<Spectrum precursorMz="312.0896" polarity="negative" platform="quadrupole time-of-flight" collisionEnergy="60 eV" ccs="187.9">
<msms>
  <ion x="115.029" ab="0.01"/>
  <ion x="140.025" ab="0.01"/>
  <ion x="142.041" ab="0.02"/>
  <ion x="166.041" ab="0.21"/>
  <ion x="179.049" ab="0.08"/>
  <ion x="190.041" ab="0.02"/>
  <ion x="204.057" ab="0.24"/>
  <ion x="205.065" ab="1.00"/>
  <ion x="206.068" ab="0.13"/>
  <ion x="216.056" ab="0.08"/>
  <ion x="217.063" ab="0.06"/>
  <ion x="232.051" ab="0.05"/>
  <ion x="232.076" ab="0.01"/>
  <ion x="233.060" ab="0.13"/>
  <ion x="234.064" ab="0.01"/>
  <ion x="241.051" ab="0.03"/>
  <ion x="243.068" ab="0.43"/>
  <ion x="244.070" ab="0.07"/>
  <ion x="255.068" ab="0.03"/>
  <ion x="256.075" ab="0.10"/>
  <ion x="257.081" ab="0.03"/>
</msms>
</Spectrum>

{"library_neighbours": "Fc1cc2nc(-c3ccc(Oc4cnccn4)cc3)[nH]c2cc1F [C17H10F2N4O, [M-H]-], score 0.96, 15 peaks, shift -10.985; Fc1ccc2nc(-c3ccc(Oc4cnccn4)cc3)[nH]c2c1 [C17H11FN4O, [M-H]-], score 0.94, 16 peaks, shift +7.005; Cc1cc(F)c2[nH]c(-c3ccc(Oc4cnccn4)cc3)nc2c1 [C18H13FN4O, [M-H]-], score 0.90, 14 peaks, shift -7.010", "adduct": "[M-H]-", "candidate_formulas": "C18H11N5O (+1.6 ppm), C14H16FNO6 (+2.3 ppm), C16H16N3O2P (-3.6 ppm), C9H18Cl2FN7 (-5.1 ppm), C15H15N5OS (-9.1 ppm); 43 CHNOPSFCl formulas within 10 ppm", "formula": "C18H11N5O", "precursor_ion": "C18H10N5O-", "smiles": "N#Cc1ccc2[nH]c(-c3ccc(Oc4cnccn4)cc3)nc2c1"}
